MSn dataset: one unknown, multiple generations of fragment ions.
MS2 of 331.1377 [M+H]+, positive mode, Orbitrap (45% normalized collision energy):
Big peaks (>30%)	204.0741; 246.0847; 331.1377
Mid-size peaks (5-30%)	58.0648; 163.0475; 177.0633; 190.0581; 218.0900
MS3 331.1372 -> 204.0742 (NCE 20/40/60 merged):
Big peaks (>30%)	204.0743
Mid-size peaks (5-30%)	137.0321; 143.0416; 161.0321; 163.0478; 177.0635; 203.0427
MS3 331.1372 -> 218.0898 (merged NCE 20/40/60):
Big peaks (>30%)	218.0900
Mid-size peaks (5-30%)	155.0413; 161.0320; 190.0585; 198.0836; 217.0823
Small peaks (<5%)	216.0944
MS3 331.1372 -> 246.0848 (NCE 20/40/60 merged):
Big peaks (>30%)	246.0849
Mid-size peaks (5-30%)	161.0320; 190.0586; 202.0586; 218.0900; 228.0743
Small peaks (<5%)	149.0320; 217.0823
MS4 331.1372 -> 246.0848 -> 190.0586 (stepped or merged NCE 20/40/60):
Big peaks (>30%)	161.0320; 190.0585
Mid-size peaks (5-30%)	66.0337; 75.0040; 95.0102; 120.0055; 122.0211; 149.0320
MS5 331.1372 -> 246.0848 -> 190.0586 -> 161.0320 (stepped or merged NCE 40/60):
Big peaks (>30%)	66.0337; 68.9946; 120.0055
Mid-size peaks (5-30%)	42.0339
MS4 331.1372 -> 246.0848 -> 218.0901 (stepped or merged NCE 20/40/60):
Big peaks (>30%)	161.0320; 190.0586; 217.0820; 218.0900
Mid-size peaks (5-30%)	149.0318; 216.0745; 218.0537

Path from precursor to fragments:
C14H18F3N4O2+ -(C6H9NO2)-> C8H9F3N3+
C14H18F3N4O2+ -(C5H7NO2)-> C9H11F3N3+
C14H18F3N4O2+ -(C4H7NO)-> C10H11F3N3O+ -(C3H4O)-> C7H7F3N3+ -(CH3N)-> C6H4F3N2+
C14H18F3N4O2+ -(C4H7NO)-> C10H11F3N3O+ -(CO)-> C9H11F3N3+
Identify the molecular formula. C14H17F3N4O2
Candidate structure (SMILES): Cc1nc(N2CCOC(C(=O)NC3CC3)C2)cc(C(F)(F)F)n1
